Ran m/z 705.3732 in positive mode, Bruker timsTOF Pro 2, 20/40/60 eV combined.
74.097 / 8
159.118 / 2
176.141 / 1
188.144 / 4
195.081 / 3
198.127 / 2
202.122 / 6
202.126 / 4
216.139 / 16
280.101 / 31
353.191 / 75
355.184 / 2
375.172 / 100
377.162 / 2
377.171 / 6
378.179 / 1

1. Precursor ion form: [2M+H]+
2. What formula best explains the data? C18H28N2O3S
3. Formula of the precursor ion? C36H57N4O6S2+
4. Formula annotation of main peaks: 280.101 C14H18NO3S+; 216.139 C14H18NO+; 202.122 C13H16NO+; 188.144 C13H18N+; 74.097 C4H12N+
5. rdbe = 6
6. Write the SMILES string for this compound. CCN(CC)S(=O)(=O)CC(=O)N1CCCC1Cc1ccc(C)cc1
